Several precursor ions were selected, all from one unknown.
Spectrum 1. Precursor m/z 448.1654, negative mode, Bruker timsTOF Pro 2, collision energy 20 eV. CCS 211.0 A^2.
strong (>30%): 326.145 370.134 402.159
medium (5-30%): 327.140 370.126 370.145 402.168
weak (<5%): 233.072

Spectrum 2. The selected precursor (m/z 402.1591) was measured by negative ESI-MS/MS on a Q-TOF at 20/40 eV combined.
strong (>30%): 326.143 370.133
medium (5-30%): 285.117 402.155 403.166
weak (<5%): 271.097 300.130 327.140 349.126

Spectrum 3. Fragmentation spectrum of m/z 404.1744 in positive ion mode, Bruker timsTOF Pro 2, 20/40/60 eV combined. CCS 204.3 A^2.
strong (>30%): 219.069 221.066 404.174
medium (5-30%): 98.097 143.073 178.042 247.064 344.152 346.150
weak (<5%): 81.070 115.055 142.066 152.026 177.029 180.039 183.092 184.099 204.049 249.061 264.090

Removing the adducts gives 403.1672 from 448.1654 as [M+HCOO]-; 403.1664 from 402.1591 as [M-H]-; 403.1671 from 404.1744 as [M+H]+.
Empirical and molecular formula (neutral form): C21H26ClN3O3. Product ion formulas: from the [M-H]- precursor, 370.133 C20H21ClN3O2-; 326.143 C19H21ClN3-. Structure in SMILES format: c1cc(-n2nc(C)c(CC(=O)NC3(C(=O)OC)CCCCC3)c2C)ccc1Cl.
